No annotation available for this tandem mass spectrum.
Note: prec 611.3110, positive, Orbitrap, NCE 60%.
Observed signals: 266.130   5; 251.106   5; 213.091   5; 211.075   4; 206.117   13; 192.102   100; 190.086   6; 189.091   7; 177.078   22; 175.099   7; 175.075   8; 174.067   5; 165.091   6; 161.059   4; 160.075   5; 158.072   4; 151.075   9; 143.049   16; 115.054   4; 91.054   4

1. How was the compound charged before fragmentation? [M+H]+
2. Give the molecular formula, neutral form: C37H42N2O6
3. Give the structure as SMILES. c1(CC2c3cc(OC)c(OC)cc3CCN2C)ccc(Oc2cc(CC3c4cc(O)c(OC)cc4CCN3C)ccc2O)cc1
4. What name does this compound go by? Daurisoline
